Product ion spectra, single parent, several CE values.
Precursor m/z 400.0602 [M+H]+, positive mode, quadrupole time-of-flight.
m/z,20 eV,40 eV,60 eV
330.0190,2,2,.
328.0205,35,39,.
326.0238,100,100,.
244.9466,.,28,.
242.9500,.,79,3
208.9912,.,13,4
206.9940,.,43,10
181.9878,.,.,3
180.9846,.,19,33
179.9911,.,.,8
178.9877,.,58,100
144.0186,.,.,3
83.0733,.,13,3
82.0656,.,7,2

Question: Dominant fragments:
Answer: 242.9500 C7H3ClF3O2S+, 178.9877 C7H3ClF3+, 83.0733 C5H9N+
Question: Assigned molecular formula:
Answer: C15H17ClF3NO4S
Question: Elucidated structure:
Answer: CCOC(=O)C1CCCCN1S(=O)(=O)c1ccc(Cl)c(C(F)(F)F)c1
